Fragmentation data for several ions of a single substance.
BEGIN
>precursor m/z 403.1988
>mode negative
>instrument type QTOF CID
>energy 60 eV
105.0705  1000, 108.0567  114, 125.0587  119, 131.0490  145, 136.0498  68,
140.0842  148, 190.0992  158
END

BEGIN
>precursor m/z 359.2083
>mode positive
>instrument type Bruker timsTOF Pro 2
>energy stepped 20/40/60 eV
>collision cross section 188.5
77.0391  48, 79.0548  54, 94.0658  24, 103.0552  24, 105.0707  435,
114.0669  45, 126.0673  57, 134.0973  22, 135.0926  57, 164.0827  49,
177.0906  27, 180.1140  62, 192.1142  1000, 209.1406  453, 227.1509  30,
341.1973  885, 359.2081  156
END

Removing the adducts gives 358.2006 from 403.1988 as [M+HCOO]-, 358.2010 from 359.2083 as [M+H]+.
{"formula": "C19H26N4O3", "fragments": "from the [M+H]+ precursor, 341.1973 C19H25N4O2+; 209.1406 C10H17N4O+; 192.1142 C10H14N3O+; 180.1140 C9H14N3O+; 105.0707 C8H9+", "smiles": "n1c(C2CC(O)C(CNC(=O)Cc3ccccc3C)C2)n(C)c(=O)n1C"}
